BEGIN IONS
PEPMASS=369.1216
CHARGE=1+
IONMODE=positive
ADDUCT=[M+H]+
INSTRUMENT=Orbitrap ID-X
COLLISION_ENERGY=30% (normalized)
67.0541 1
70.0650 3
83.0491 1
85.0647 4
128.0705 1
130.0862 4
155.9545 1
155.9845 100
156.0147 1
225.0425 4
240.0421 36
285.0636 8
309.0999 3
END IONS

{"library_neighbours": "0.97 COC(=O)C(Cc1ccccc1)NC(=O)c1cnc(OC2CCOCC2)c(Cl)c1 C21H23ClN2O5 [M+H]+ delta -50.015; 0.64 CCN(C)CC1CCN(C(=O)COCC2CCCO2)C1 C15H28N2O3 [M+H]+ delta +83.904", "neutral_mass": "368.1139", "formula": "C17H21ClN2O5", "fragments": "285.0636 C12H14ClN2O4+, 240.0421 C11H11ClNO3+, 155.9845 C6H3ClNO2+", "diagnostic_ions": "70.0650 = pyrrolinium (proline/pyrrolidine immonium)", "rdbe": "8", "smiles": "C(=O)(OC)C1CCCN1C(=O)c1cnc(OC2CCOCC2)c(Cl)c1"}
